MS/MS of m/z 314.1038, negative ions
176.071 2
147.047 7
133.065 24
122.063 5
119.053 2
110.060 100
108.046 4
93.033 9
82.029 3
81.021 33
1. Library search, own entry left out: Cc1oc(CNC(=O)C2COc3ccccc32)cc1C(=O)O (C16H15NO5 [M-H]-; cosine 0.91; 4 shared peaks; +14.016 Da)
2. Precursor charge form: [M-H]-
3. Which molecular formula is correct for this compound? C17H17NO5
4. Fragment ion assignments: 147.047 C9H7O2-, 122.063 C7H8NO-, 110.060 C6H8NO-
5. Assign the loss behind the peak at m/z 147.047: C8H9NO3
6. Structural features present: carboxylic acid, amide, benzene ring, furan
7. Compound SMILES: Cc1oc(CNC(=O)C2COc3ccccc3C2)cc1C(=O)O
8. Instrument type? Bruker timsTOF Pro 2
9. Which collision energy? 40 eV
